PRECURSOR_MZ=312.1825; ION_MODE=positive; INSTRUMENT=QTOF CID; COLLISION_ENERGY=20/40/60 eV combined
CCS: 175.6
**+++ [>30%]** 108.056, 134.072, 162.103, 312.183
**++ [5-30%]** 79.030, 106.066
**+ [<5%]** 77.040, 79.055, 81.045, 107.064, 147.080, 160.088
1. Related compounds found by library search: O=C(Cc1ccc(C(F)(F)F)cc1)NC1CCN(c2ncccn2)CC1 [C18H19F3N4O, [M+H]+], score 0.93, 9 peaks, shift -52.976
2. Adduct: [M+H]+
3. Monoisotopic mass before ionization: 311.1746
4. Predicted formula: C17H21N5O
5. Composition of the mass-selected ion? C17H22N5O+
6. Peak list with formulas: 162.103 C9H12N3+; 134.072 C7H8N3+; 108.056 C5H6N3+; 106.066 C7H8N+; 79.030 C4H3N2+
7. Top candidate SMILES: Cc1cnc(C(=O)NC2CCN(c3ncccn3)CC2)c(C)c1
